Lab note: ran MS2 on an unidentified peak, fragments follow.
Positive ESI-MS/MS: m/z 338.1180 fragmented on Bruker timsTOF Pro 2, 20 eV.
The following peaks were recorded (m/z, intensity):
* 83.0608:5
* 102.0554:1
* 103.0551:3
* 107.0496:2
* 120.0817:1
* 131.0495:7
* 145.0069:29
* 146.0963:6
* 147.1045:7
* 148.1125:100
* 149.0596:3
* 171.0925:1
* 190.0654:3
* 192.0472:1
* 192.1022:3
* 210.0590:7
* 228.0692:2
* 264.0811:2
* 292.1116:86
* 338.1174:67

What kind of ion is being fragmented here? [M+H]+. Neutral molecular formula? C15H19N3O4S. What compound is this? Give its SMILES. CCN(C(Cc1ccccc1)C(=O)O)S(=O)(=O)c1cnn(C)c1.
